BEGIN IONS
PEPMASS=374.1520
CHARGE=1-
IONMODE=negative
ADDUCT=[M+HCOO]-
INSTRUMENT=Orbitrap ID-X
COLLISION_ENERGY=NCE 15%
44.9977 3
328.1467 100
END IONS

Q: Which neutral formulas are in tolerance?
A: C18H20FN3O2 (-0.5 ppm), C13H20F5N3O (+3.5 ppm), C11H17F2N9O (+4.2 ppm); 21 CHNOPSFCl formulas within 5 ppm
Q: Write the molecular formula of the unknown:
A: C18H20FN3O2
Q: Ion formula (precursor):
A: C19H21FN3O4-
Q: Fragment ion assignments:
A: 328.1467 C18H19FN3O2-
Q: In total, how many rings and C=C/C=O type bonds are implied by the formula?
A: 10
Q: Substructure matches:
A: amide; aniline nitrogen; benzene ring; pyridine; pyrrolidine; aryl fluoride
Q: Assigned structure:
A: C1CC(NC(=O)c2cc(CC)[nH]c(=O)c2)CN1c1ccccc1F
Q: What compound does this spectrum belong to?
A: 6-ethyl-N-[1-(2-fluorophenyl)pyrrolidin-3-yl]-2-oxo-1,2-dihydropyridine-4-carboxamide
